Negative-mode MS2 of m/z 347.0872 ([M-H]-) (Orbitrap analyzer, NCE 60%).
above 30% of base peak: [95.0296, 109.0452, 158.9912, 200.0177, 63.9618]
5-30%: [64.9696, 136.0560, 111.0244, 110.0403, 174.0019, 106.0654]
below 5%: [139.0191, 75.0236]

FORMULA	C17H17FN2O3S
NAME	3-FLUORO-N-[1-(4-METHYLPHENYL)-2-OXOPYRROLIDIN-3-YL]BENZENE-1-SULFONAMIDE
SMILES	c1cc(F)cc(S(=O)(=O)NC2CCN(c3ccc(C)cc3)C2=O)c1
